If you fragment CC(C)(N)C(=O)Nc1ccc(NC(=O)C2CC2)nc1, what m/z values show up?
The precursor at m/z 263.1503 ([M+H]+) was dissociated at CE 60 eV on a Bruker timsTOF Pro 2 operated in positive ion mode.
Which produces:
82.053	153
93.045	999
106.066	166
110.072	475
118.053	220
133.076	616
150.103	644
161.071	149
CCS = 166.2
